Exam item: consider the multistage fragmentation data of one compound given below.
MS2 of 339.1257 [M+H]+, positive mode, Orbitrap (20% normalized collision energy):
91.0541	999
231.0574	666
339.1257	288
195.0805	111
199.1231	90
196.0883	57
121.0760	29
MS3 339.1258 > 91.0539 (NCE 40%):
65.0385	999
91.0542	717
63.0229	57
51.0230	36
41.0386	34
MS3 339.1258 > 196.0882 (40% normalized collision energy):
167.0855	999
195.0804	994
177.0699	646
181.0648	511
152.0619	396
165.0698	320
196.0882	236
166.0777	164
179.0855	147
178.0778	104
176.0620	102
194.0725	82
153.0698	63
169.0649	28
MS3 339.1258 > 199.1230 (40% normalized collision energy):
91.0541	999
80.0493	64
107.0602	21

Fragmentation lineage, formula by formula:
C20H20ClN2O+ -(C13H13ClN2O)-> C7H7+
C20H20ClN2O+ -(C7H5ClO)-> C13H15N2+
Q: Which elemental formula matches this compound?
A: C20H19ClN2O
Q: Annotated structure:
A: Clc1ccc(OCc2ccccc2)c(CNCc2ccncc2)c1
